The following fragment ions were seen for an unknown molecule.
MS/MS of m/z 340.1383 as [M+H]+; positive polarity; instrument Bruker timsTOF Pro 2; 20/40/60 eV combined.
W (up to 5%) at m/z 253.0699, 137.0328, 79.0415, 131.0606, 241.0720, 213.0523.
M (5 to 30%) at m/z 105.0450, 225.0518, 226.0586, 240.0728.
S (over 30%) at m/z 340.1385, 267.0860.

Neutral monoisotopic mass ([M+H]+): 340.1383 - 1.0073 = 339.1310 Da
Of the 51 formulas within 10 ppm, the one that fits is C15H16F3N5O (+1.0 ppm, RDBE 9).
Fragment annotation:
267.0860 C12H10F3N4+, loss of C3H7NO
253.0699 C11H8F3N4+, loss of C4H9NO
226.0586 C10H7F3N3+, loss of C5H10N2O
It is N,N-dimethyl-2-{[2-(pyridin-4-yl)-6-(trifluoromethyl)pyrimidin-4-yl]amino}propanamide, C15H16F3N5O; SMILES string n1c(NC(C)C(=O)N(C)C)cc(C(F)(F)F)nc1-c1ccncc1.
Remember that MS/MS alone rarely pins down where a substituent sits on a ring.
